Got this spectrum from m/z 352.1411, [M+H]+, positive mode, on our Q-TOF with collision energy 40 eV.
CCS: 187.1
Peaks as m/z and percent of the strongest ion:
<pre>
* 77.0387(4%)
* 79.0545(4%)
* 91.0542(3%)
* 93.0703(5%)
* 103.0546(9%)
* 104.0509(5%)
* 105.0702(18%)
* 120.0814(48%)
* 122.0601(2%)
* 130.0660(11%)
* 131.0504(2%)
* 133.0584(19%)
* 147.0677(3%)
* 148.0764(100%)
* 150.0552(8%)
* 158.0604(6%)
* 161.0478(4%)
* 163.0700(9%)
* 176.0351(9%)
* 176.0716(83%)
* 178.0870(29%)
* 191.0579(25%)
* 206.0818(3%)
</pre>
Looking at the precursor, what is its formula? C18H18N5O3+. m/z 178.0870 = C10H12NO2+. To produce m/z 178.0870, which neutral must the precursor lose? C8H6N4O. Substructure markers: 77.0387 = phenyl. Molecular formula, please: C18H17N5O3. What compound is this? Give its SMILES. Cc1cc2c(cc1NC(=O)C(C)n1nnc(-c3ccccc3)n1)OCO2. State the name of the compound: N-(6-methyl-1,3-dioxaindan-5-yl)-2-(5-phenyl-2H-1,2,3,4-tetrazol-2-yl)propanamide.
